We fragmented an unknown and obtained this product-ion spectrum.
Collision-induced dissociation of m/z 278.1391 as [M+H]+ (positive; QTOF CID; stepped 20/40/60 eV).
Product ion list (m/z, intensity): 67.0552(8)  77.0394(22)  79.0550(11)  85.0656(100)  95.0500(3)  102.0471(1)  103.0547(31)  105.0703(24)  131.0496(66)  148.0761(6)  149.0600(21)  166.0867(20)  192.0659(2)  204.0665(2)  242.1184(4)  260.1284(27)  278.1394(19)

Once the [M+H]+ adduct is accounted for, M = 278.1391 - 1.0073 = 277.1318 Da.
15 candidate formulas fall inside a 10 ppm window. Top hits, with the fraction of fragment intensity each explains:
C15H19NO4 +1.5 ppm, 57%
C8H16FN7O3 +7.1 ppm, 41%
C15H20ClN3 -9.9 ppm, 37%
The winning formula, C15H19NO4, shows a +1.5 ppm deviation and RDBE 7.
Which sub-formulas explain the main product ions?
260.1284 C15H18NO3+, loss of water (H2O)
131.0496 C9H7O+, loss of C6H13NO3
105.0703 C8H9+, loss of C7H11NO4
103.0547 C8H7+, loss of C7H13NO4
85.0656 C5H9O+, loss of C10H11NO3
These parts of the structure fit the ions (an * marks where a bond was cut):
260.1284 *C(=O)c1ccc(CCNC(=O)C2CCC(C)O2)cc1
131.0496 *CCc1ccc(C(*)=O)cc1
105.0703 *CCc1ccc(*)cc1
103.0547 *CCc1ccc(*)cc1
Hence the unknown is CC1CCC(C(=O)NCCc2ccc(C(=O)O)cc2)O1, corresponding to C15H19NO4.
